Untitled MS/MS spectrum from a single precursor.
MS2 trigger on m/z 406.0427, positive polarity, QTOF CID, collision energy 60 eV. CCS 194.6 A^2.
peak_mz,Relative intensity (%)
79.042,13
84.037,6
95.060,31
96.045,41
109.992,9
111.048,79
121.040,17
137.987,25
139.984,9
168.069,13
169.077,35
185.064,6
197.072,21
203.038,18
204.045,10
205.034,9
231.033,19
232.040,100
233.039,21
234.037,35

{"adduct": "[M+H]+", "fragments": "203.038 C11H8ClN2+, 121.040 C6H5N2O+, 95.060 C5H7N2+, 79.042 C5H5N+", "formula": "C18H13ClFN3O3S", "smiles": "c1ccc(NC(=O)c2cc(S(=O)(=O)Nc3ccc(F)cc3)ccc2Cl)cn1"}
